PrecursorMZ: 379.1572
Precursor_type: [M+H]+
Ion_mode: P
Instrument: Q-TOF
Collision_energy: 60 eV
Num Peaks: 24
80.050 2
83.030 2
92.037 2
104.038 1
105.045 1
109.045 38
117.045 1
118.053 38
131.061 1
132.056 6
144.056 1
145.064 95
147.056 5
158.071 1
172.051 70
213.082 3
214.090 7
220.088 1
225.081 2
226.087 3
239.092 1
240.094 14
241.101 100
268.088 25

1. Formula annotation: C21H19FN4O2
2. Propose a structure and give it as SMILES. N#CC1(C(=O)Nc2ccc3[nH]c(Cc4ccc(F)cc4)nc3c2)CCOCC1
